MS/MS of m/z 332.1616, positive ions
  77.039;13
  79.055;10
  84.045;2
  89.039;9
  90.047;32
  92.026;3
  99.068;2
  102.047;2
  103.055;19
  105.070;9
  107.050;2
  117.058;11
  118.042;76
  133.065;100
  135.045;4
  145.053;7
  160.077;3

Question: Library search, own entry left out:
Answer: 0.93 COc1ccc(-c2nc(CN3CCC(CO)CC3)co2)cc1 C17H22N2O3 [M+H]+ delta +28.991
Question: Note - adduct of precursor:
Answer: [M+H]+
Question: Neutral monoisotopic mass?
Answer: 331.1532
Question: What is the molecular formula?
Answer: C17H21N3O4
Question: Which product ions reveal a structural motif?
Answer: 77.039 = phenyl
Question: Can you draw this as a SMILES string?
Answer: COc1ccc(-c2nc(CN3CCOC(C)C3C(N)=O)co2)cc1
Question: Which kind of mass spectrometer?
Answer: Bruker timsTOF Pro 2
Question: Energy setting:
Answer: 60 eV
Question: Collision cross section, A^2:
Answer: 176.7
